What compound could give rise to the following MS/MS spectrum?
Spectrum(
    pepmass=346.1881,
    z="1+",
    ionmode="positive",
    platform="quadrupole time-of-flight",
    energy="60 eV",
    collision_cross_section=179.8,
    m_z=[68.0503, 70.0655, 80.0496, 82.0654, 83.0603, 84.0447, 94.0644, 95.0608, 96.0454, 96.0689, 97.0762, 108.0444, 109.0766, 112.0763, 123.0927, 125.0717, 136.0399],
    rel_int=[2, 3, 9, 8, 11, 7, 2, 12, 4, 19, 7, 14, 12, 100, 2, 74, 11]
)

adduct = [M+H]+
formula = C17H23N5O3
groups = amide; tertiary amine; morpholine; imidazole
smiles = CN1CCOC(CNC(=O)c2ncoc2C2CC2)C1c1cncn1C
